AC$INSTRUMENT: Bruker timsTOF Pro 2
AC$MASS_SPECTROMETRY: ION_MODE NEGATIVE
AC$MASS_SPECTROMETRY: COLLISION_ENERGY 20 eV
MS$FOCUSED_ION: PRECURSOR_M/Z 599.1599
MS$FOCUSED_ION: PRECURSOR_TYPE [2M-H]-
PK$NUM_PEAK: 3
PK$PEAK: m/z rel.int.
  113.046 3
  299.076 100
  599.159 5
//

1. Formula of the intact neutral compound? C12H11F3N4O2
2. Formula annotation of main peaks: 299.076 C12H10F3N4O2-
3. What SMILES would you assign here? O=C(Cc1ccc(C(F)(F)F)cc1)NCc1n[nH]c(=O)[nH]1
